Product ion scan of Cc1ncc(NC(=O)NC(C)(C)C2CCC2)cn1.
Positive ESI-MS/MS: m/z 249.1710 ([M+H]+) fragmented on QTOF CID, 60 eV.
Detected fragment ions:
high (over 30%) | 81.0450 [C4H5N2+] 83.0608 [C4H7N2+] 110.0722 [C5H8N3+] 136.0517 [C6H6N3O+]
mid (5 to 30%) | 108.0567 [C5H6N3+] 109.0405
low (up to 5%) | 66.0341 [C4H4N+] 93.0448 [C5H5N2+] 120.0202 [C5H2N3O+]
CCS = 167.5
